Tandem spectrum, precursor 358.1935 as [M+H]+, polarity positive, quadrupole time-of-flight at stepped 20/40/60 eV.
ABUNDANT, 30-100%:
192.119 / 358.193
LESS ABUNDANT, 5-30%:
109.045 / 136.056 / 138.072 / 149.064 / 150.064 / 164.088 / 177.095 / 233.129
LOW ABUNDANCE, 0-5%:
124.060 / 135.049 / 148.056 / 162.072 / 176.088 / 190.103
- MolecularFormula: C20H24FN3O2
- SMILES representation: n1oc2c(c1C(=O)NC1CCCN(c3ccc(F)cc3C)C1)CCCC2
